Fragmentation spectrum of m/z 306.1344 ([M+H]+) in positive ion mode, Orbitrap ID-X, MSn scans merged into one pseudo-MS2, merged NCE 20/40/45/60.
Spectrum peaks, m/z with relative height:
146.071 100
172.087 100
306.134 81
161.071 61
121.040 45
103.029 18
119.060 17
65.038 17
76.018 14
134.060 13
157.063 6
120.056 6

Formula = C17H15N5O
Smiles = N#Cc1ccc(N2CCN(c3nc4ccccc4o3)CC2)nc1
Name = 6-[4-(1,3-benzoxazol-2-yl)piperazin-1-yl]pyridine-3-carbonitrile
